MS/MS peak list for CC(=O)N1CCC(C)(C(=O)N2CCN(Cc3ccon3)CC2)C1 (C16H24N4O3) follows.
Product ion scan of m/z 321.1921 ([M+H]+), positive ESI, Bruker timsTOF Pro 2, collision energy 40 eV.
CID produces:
mz,intensity
82.0650,5
84.0808,100
99.0923,2
126.0918,10
127.0880,7
168.1140,2
